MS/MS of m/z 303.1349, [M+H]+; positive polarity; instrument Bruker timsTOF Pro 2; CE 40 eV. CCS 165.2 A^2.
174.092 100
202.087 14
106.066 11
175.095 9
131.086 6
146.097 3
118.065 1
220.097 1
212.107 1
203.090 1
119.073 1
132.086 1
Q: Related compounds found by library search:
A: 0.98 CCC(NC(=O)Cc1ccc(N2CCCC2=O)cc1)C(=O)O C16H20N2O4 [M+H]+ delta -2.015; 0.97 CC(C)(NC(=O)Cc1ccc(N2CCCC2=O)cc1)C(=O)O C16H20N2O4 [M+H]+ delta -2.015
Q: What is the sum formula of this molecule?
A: C16H18N2O4
Q: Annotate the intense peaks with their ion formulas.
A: 202.087 C12H12NO2+, 174.092 C11H12NO+, 131.086 C10H11+, 106.066 C7H8N+
Q: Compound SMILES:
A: O=C(Cc1ccc(N2CCCC2=O)cc1)NC1(C(=O)O)CC1
Q: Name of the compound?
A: 1-{2-[4-(2-oxopyrrolidin-1-yl)phenyl]acetamido}cyclopropane-1-carboxylic acid
